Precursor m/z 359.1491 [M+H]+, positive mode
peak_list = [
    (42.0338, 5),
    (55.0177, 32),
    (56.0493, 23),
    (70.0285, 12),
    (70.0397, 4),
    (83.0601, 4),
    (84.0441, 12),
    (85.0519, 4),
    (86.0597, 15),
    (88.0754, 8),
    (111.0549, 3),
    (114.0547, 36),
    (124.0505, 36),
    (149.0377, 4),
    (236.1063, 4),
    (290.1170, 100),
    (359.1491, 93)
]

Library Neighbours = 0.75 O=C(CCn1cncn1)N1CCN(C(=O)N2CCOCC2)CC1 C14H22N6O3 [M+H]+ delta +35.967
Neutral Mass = 358.1423
Candidate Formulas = C13H22N6O4S (-1.4 ppm), C15H23ClN4O4 (+2.9 ppm), C10H23FN6O5S (-4.6 ppm); 41 CHNOPSFCl formulas within 5 ppm
Formula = C13H22N6O4S
Smiles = O=C(CCn1cncn1)N1CCN(S(=O)(=O)N2CCOCC2)CC1
Instrument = Orbitrap ID-X, MSn scans merged into one pseudo-MS2
Collision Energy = stepped or merged NCE 20/30/40/60
